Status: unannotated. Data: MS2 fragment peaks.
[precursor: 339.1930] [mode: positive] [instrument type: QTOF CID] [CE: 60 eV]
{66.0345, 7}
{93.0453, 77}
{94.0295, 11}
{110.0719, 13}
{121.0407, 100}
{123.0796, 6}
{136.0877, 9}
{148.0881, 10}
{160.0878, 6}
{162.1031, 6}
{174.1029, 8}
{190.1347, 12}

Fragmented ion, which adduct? [M+H]+. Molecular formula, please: C18H22N6O. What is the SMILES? Cc1ncncc1C(=O)N1CC(c2nc(C3CC3)n[nH]2)C(C2CC2)C1.
